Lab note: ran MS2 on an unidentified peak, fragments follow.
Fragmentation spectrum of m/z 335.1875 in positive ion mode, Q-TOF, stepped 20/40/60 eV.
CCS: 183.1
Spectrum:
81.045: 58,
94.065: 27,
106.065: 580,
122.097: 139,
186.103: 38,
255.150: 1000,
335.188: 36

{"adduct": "[M+H]+", "neutral_mass": "334.1794", "formula": "C20H22N4O", "name": "N-ethyl-2-(4-{[(1H-imidazol-2-yl)methyl]amino}phenyl)-N-phenylacetamide", "smiles": "CCN(C(=O)Cc1ccc(NCc2ncc[nH]2)cc1)c1ccccc1"}
